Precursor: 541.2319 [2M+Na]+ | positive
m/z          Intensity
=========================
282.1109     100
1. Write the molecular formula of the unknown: C15H17NO3
2. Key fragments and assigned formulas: 282.1109 C15H17NNaO3+
3. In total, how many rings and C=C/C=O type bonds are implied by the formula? 8
4. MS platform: Bruker timsTOF Pro 2
5. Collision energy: stepped 20/40/60 eV
6. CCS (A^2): 232.8
